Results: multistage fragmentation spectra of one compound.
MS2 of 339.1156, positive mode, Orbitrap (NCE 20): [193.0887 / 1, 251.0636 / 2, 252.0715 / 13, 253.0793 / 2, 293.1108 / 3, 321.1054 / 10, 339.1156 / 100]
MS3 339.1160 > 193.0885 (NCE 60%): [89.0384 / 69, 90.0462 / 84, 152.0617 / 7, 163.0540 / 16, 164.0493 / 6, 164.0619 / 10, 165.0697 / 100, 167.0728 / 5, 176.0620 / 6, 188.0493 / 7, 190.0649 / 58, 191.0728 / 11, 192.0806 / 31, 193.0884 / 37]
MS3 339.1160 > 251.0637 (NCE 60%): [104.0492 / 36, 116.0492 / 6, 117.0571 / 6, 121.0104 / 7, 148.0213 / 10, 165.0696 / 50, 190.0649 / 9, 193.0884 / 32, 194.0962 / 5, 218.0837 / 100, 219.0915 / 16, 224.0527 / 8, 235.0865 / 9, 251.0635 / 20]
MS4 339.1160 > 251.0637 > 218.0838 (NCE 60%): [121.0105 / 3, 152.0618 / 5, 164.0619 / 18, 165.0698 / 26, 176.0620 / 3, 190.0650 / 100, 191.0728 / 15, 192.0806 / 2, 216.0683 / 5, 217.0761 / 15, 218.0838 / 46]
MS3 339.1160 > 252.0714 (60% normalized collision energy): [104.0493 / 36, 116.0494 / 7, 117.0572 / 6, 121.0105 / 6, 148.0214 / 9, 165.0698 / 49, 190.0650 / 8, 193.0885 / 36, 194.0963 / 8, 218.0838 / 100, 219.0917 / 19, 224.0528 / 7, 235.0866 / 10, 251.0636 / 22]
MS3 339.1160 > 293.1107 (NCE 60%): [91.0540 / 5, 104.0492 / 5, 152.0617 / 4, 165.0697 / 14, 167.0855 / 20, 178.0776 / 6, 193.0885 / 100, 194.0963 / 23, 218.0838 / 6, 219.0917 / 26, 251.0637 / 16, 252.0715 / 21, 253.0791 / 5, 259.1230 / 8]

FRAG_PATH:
C19H19N2O2S+ -(C4H8O2)-> C15H11N2S+ -(HS)-> C15H10N2+
C19H19N2O2S+ -(C4H7O2)-> C15H12N2S+
C19H19N2O2S+ -(CH2O2)-> C18H17N2S+
adduct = [M+H]+
formula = C19H18N2O2S
name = 2-[(4,5-diphenyl-1H-imidazol-2-yl)sulfanyl]butanoic acid
smiles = CCC(Sc1nc(-c2ccccc2)c(-c2ccccc2)[nH]1)C(=O)O
